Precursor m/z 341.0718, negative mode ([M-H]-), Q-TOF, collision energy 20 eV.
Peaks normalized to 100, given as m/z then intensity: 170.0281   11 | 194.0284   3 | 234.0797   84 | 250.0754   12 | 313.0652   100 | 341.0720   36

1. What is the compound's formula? C16H14N4O3S
2. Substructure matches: amide, sulfone, benzene ring
3. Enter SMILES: CS(=O)(=O)c1ccc(NC(=O)c2ccccc2-n2ccnn2)cc1
4. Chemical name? N-(4-methanesulfonylphenyl)-2-(1H-1,2,3-triazol-1-yl)benzamide
